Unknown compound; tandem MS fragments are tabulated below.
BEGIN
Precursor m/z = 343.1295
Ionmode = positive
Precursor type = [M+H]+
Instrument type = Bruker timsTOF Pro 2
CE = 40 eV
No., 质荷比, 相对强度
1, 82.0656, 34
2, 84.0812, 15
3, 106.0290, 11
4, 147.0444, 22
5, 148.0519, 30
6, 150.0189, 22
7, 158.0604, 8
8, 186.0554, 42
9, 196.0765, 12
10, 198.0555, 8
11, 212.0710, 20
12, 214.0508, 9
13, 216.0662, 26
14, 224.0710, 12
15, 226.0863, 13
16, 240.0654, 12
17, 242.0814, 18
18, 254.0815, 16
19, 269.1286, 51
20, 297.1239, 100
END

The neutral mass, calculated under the [M+H]+ assumption, is 343.1295 - 1.0073 = 342.1222 Da.
Neutral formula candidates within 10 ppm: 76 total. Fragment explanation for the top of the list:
C11H18N8O3S -0.1 ppm, 100%
C18H18N2O5 +1.9 ppm, 100%
C12H19N6O4P +4.9 ppm, 96%
Parsimony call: C18H18N2O5 (+1.9 ppm, RDBE 11) beats C11H18N8O3S, which covers the fragments equally but needs more heteroatom kinds.
With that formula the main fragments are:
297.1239 C17H17N2O3+, loss of formic acid (or H2O + CO) (CH2O2)
269.1286 C16H17N2O2+, loss of C2H2O3
216.0662 C12H10NO3+, loss of C6H9NO2
186.0554 C11H8NO2+, loss of C7H11NO3
150.0189 C7H4NO3+, loss of C11H15NO2
148.0519 C9H8O2+, loss of C9H11N2O3
82.0656 C5H8N+, loss of C13H11NO5
Putative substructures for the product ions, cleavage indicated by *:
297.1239 *c1ccc(C(=O)N(CC)CC2COc3ccccc3O2)cn1
150.0189 *C(=O)c1ccc(C(=O)O)nc1
148.0519 *CC1COc2ccccc2O1
Confirmed: N(CC)(CC1COc2ccccc2O1)C(=O)c1ccc(C(=O)O)nc1 (C18H18N2O5).
